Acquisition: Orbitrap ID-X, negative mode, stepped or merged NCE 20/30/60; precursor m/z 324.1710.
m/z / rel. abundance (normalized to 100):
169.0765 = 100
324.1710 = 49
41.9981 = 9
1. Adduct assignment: [M-H]-
2. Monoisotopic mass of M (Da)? 325.1790
3. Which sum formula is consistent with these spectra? C19H23N3O2
4. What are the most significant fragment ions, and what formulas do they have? 169.0765 C11H9N2-, 41.9981 CNO-
5. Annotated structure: Cc1nc(-c2ccccc2)ncc1C(=O)NC1CCC(CO)CC1
